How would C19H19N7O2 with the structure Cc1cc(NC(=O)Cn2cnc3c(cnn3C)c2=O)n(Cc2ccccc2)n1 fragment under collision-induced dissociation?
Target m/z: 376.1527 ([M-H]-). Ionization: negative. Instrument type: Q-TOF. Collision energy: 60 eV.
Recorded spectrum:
64.007 | 3 / 79.031 | 12 / 106.041 | 6 / 108.057 | 4 / 122.036 | 3 / 134.023 | 15 / 149.047 | 100
